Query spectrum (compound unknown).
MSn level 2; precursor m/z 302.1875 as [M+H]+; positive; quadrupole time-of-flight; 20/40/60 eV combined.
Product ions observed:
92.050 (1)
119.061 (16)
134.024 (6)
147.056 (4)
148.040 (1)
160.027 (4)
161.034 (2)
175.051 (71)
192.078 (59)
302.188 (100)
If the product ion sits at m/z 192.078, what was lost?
C8H14
Neutral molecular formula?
C17H23N3O2
Which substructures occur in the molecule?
amide, furan, pyrazole
Record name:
N-(2,2-dimethylcyclohexyl)-3-(1-methyl-1H-pyrazol-4-yl)furan-2-carboxamide
Inferred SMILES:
c1(-c2cnn(C)c2)ccoc1C(=O)NC1CCCCC1(C)C
